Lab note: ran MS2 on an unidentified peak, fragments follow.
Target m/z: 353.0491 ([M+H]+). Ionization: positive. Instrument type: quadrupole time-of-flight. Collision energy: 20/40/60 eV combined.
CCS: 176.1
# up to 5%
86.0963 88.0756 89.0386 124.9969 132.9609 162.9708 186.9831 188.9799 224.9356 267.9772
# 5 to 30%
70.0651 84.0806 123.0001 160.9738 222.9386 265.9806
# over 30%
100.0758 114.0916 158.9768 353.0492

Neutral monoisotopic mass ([M+H]+): 353.0491 - 1.0073 = 352.0418 Da
Mass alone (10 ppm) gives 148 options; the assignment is C13H18Cl2N2O3S, error +0.9 ppm, RDBE 5.
Working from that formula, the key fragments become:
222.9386 C7H5Cl2O2S+, loss of C6H14N2O
158.9768 C7H5Cl2+, loss of C6H14N2O3S
123.0001 C7H4Cl+, loss of C6H15ClN2O3S
114.0916 C6H12NO+, loss of C7H7Cl2NO2S
100.0758 C5H10NO+, loss of C8H9Cl2NO2S; methylene-morpholinium
84.0806 C5H10N+, loss of C8H9Cl2NO3S
70.0651 C4H8N+, loss of C9H11Cl2NO3S
Substructures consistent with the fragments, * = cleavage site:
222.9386 *S(=O)(=O)c1cc(Cl)c(Cl)cc1C
158.9768 *c1cc(Cl)c(Cl)cc1C
114.0916 *CCN1CCOCC1
100.0758 *CN1CCOCC1
All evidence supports C13H18Cl2N2O3S with the connectivity Cc1cc(Cl)c(Cl)cc1S(=O)(=O)NCCN1CCOCC1.
